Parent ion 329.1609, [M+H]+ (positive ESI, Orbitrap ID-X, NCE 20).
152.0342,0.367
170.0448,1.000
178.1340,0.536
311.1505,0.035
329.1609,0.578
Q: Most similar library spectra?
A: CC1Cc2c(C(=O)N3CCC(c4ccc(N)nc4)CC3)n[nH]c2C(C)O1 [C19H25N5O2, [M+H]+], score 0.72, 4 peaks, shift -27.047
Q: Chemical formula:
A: C17H20N4O3
Q: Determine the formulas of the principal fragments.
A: 311.1505 C17H19N4O2+, 178.1340 C10H16N3+, 152.0342 C7H6NO3+
Q: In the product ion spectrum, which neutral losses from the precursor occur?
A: H2O (water) to 311.1505
Q: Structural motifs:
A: amide, methoxy, pyridine, pyrazole
Q: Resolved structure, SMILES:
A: COc1cc[nH]c(=O)c1C(=O)Nc1cc(C2CC3CCC2C3)[nH]n1
